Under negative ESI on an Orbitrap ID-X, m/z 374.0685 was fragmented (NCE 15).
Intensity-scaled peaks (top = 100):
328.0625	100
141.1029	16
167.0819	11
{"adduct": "[M+HCOO]-", "formula": "C14H17Cl2N3O2", "fragments": "328.0625 C14H16Cl2N3O2-, 167.0819 C8H11N2O2-, 141.1029 C7H13N2O-", "rdbe": "7", "groups": "amide, urea, benzene ring, aryl chloride", "smiles": "O=C(NNC(=O)C1CCCCC1)Nc1ccc(Cl)c(Cl)c1"}
